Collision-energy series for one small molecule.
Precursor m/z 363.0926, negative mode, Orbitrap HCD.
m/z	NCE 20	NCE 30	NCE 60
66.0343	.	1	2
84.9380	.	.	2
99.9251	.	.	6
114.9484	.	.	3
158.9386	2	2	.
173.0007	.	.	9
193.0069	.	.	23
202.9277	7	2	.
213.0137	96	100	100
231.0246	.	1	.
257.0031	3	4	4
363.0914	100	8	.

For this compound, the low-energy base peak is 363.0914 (C16H13F6N2O-) and the high-energy base peak is 213.0137 (C8H3F6-).
1. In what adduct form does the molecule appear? [M-H]-
2. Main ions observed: 213.0137 C8H3F6-; 193.0069 C8H2F5-
3. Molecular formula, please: C16H14F6N2O
4. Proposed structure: O=C(NCCCn1cccc1)c1cc(C(F)(F)F)cc(C(F)(F)F)c1
